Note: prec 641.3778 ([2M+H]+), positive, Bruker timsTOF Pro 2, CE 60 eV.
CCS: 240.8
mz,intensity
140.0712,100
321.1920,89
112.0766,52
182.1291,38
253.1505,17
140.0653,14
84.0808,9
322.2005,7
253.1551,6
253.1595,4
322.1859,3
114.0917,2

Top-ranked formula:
C16H24N4O3
Do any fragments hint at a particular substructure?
84.0808 = tetrahydropyridinium (piperidine type)
Notes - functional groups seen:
amide, lactam, alcohol, imidazole
Predicted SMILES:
O=C(CN1CCCCC1=O)NC1CC(Cn2ccnc2)CC1O
